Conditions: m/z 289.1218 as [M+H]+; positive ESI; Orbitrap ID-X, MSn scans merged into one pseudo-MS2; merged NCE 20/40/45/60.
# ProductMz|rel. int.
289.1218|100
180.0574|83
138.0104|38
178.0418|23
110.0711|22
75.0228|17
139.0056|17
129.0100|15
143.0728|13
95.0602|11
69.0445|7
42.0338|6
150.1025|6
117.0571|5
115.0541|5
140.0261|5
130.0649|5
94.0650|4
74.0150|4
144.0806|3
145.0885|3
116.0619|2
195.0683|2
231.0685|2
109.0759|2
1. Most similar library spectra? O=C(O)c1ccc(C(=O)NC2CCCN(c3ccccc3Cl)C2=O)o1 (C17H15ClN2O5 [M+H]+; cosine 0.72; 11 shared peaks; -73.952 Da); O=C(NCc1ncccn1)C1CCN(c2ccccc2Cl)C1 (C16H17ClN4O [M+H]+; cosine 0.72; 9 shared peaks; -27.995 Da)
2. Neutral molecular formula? C15H17ClN4
3. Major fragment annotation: 180.0574 C10H11ClN+, 178.0418 C10H9ClN+, 138.0104 C7H5ClN+
4. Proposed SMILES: c1(Cl)ccc(N2CCC(Nc3ccnc(C)n3)C2)cc1
